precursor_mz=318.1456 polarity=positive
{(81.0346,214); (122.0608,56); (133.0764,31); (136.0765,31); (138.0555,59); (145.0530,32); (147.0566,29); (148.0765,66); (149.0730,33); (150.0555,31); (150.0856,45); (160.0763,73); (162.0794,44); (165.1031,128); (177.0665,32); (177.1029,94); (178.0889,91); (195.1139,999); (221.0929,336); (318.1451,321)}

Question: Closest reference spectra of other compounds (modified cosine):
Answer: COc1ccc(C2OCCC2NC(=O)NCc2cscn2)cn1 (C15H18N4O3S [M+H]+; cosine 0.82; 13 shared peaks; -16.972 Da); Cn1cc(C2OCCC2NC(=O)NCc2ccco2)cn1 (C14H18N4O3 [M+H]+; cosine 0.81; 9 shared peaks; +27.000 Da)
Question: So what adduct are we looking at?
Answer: [M+H]+
Question: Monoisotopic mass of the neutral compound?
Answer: 317.1376
Question: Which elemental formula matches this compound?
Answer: C16H19N3O4
Question: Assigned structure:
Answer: COc1ccc(C2OCCC2NC(=O)NCc2ccco2)cn1
Question: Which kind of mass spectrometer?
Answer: Bruker timsTOF Pro 2
Question: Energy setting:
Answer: 20/40/60 eV combined
Question: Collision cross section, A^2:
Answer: 171.6
